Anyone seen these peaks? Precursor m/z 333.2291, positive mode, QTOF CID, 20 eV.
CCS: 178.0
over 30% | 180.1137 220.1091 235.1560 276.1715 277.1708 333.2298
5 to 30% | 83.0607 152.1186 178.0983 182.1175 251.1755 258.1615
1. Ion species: [M+H]+
2. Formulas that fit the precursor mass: C11H28N10S (-0.3 ppm), C18H28N4O2 (+1.8 ppm), C16H33N2O3P (-3.2 ppm), C13H28F4N4O (+5.7 ppm), C16H27F3N4 (+9.2 ppm); 16 CHNOPSFCl formulas within 10 ppm
3. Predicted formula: C18H28N4O2
4. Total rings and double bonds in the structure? 7
5. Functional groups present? lactam, secondary amine, imidazole
6. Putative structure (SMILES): Cn1ccnc1C1C(NC2COC(C)(C)C2)CCC(=O)N1C1CC1
7. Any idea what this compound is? (5R,6R)-1-cyclopropyl-5-[(5,5-dimethyloxolan-3-yl)amino]-6-(1-methyl-1H-imidazol-2-yl)piperidin-2-one
